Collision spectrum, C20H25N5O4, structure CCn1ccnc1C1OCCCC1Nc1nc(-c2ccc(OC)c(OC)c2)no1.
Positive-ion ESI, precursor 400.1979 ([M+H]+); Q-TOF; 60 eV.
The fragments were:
strong (>30%): 81.0453 82.0530 109.0766 110.0843 137.0715 151.0876 176.0827 177.0663 179.1189
medium (5-30%): 111.0920 204.1134 222.1248
